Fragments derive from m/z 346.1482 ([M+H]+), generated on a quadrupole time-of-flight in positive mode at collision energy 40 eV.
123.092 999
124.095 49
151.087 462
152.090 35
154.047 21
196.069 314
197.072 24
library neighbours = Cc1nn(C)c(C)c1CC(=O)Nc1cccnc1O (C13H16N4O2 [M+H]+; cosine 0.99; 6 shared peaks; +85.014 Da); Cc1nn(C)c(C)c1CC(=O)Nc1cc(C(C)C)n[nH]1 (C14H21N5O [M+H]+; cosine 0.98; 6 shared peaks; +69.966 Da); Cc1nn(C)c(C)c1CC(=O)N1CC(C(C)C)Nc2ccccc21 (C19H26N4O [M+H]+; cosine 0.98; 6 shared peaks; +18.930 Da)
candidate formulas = C10H24ClN5O6 (-1.7 ppm), C9H24FN7O2S2 (-2.2 ppm), C17H17F2N5O (+2.3 ppm), C16H27NO3S2 (-6.7 ppm), C13H26Cl2FN3O2 (+6.7 ppm); 55 CHNOPSFCl formulas within 10 ppm
formula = C17H17F2N5O
fragments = 196.069 C9H8F2N3+, 151.087 C8H11N2O+
groups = amide, benzene ring, pyrazole, aryl fluoride
smiles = Cc1nn(C)c(C)c1CC(=O)Nc1cc(-c2c(F)cccc2F)[nH]n1
